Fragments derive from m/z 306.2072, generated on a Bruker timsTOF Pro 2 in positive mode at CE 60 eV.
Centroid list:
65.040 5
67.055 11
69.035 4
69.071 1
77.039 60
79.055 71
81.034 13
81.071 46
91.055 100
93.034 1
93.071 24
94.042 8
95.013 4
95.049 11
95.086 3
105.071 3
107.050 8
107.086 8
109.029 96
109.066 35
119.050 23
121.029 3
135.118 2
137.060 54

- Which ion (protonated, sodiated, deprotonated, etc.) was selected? [M+H]+
- Calculated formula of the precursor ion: C18H28NO3+
- If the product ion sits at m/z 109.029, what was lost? C12H23NO
- What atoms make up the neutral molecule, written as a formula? C18H27NO3
- IHD? 6
- functional_groups: amide, furan
- Enter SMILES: CC(C)c1ccoc1C(=O)NCC1CCC2(CCCCC2)O1
